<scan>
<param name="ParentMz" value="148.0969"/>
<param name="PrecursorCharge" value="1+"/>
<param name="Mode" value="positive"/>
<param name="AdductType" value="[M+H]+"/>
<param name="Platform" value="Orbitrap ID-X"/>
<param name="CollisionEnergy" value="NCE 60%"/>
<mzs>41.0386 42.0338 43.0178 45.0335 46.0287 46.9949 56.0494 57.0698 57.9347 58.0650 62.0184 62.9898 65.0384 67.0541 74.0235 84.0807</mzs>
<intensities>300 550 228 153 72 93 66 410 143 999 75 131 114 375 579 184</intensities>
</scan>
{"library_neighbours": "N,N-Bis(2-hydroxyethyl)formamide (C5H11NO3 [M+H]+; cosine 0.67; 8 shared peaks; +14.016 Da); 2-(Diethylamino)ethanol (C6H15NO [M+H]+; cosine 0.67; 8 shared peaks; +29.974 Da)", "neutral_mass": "147.0895", "formula": "C6H13NO3", "diagnostic_ions": "57.0698 = butyl cation", "groups": "carboxylic acid; alcohol; primary amine", "smiles": "CC(O)C(C)C(N)C(=O)O", "name": "Hydroxyisoleucine", "main_genus": "Trigonella"}
